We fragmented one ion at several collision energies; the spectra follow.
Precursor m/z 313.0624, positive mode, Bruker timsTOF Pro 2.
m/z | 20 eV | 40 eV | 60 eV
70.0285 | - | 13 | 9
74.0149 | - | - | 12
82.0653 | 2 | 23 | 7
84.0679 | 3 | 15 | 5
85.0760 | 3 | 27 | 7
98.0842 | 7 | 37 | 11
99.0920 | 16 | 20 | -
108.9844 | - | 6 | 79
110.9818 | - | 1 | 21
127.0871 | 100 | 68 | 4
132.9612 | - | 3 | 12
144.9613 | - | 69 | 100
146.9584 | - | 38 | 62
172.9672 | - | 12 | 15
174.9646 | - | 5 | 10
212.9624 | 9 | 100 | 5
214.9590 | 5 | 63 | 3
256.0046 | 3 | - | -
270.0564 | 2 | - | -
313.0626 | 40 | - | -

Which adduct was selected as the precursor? [M+H]+. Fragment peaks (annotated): 212.9624 C8H3Cl2N2O+; 144.9613 C6H3Cl2+; 108.9844 C6H2Cl+; 99.0920 C5H11N2+; 98.0842 C5H10N2+; 85.0760 C4H9N2+; 84.0679 C4H8N2+; 82.0653 C5H8N+. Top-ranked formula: C13H14Cl2N4O. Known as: 1-[3-(3,5-dichlorophenyl)-1,2,4-oxadiazol-5-yl]-4-methylpiperazine. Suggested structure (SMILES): CN1CCN(c2nc(-c3cc(Cl)cc(Cl)c3)no2)CC1.
